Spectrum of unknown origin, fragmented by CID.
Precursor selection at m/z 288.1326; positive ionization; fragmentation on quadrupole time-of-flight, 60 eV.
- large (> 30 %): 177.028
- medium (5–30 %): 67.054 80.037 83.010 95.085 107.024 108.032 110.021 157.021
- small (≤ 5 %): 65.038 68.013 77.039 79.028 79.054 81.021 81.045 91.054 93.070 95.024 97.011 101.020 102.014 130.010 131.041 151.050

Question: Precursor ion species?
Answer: [M+H-CH3OH]+
Question: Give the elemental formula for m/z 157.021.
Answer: C6H3F2N2O+
Question: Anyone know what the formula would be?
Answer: C14H20F3N3O2
Question: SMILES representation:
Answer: COC1(CNC(=O)c2cnn(CC(F)(F)F)c2)CCCCC1
Question: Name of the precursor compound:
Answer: N-[(1-methoxycyclohexyl)methyl]-1-(2,2,2-trifluoroethyl)-1H-pyrazole-4-carboxamide
